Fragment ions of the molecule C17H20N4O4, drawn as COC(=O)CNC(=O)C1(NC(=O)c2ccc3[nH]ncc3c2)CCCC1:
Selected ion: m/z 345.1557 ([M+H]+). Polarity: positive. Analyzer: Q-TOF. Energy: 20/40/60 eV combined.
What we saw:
Mass intensity label
67.054 3 C5H7+
90.034 6 C6H4N+
117.045 20 C7H5N2+
119.061 14 C7H7N2+
145.040 87 C8H5N2O+
228.113 100 C13H14N3O+
256.109 21 C14H14N3O2+
345.156 20 C17H21N4O4+
